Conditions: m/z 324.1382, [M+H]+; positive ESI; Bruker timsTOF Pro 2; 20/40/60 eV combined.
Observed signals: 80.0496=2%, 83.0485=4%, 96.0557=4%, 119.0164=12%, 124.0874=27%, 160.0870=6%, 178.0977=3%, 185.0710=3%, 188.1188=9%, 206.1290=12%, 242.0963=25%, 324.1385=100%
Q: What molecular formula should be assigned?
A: C15H21N3O3S
Q: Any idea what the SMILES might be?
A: O=C(Nc1cc(C2CC2)nn1C1CCS(=O)(=O)C1)C1CCC1
